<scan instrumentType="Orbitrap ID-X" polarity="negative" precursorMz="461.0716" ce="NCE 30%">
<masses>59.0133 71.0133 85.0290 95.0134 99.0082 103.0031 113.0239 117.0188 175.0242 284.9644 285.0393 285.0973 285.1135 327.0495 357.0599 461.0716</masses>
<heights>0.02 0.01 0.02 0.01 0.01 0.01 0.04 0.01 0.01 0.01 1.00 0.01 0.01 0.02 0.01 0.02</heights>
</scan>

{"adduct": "[M-H]-", "neutral_losses": "C6H8O6 (an anhydro-hexuronic acid) to 285.0393", "formula": "C21H18O12", "rdbe": "13", "class": "Phenylpropanoids and polyketides > Flavonoids > Flavonoid glycosides", "np_class": "Shikimates and Phenylpropanoids / Flavonoids", "groups": "carboxylic acid; phenol; alcohol; glycoside; benzene ring", "smiles": "O=C(O)C1OC(Oc2cc(O)c3c(=O)cc(-c4ccc(O)c(O)c4)oc3c2)C(O)C(O)C1O", "name": "Luteolin-7-glucuronide", "reported_from": "Cynara cardunculus, Sonchus arvensis, Tanacetum parthenium and 73 more"}
